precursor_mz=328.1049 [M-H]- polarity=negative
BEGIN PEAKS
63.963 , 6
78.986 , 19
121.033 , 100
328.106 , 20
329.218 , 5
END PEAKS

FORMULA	C15H23NO3S2
FRAGMENTS	121.033 C4H9O2S-, 78.986 CH3O2S-, 63.963 O2S-
GROUPS	amide, sulfone, thiophene
SMILES	CC(C)(C(=O)NCc1cc2c(s1)CCCCC2)S(C)(=O)=O
INSTRUMENT	Bruker timsTOF Pro 2
COLLISION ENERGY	stepped 20/40/60 eV
CCS	184.4
